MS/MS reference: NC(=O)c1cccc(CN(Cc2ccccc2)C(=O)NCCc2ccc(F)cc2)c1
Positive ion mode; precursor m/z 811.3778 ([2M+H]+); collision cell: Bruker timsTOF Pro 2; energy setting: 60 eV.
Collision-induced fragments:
{"m_z": [91.0545, 119.0495, 134.0612, 224.1085],
 "intensity": [100, 11, 14, 4]}
Ion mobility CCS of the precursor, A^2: 276.0
